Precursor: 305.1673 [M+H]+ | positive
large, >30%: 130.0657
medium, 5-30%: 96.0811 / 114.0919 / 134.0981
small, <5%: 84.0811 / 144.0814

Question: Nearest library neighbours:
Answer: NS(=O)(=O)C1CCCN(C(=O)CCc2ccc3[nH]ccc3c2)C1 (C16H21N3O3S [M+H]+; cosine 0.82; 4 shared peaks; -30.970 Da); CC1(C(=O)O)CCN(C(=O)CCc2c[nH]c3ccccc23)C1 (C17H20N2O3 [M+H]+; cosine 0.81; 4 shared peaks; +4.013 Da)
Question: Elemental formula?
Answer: C17H21FN2O2
Question: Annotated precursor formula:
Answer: C17H22FN2O2+
Question: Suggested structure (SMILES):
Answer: O=C(CCc1ccc2[nH]ccc2c1)N1CCCC(F)(CO)C1
Question: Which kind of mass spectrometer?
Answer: Bruker timsTOF Pro 2
Question: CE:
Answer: 40 eV
